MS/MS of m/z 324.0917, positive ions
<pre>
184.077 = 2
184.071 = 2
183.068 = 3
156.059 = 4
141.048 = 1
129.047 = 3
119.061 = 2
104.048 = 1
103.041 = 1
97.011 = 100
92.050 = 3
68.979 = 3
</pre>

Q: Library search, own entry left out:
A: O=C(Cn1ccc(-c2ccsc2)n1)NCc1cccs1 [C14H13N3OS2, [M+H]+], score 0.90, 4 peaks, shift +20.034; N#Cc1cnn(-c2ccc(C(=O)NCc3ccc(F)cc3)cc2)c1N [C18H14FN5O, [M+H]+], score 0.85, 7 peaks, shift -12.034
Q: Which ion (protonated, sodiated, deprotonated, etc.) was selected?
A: [M+H]+
Q: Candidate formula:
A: C16H13N5OS
Q: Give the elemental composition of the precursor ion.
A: C16H14N5OS+
Q: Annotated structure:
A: N#Cc1cnn(-c2ccc(C(=O)NCc3ccsc3)cc2)c1N
Q: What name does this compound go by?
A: 4-(5-amino-4-cyano-1H-pyrazol-1-yl)-N-[(thiophen-3-yl)methyl]benzamide
Q: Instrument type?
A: Bruker timsTOF Pro 2
Q: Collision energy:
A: 60 eV
Q: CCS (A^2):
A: 191.6
